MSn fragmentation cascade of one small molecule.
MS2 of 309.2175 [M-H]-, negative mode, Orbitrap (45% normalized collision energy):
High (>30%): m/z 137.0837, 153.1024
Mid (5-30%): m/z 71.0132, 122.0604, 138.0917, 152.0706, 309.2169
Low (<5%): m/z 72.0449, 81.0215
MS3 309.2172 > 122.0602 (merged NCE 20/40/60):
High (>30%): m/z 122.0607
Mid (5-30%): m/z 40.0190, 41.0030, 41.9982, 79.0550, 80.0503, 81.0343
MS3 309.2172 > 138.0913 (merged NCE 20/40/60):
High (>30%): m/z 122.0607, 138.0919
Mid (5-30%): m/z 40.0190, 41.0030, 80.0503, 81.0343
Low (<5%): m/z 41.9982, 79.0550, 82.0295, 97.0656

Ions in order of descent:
C17H29N2O3- -(C10H21NO2)-> C7H8NO-
Which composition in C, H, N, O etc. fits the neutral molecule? C17H30N2O3. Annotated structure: CCCCCC(O)CCC(=O)NNC1=CC(=O)CC(C)(C)C1.
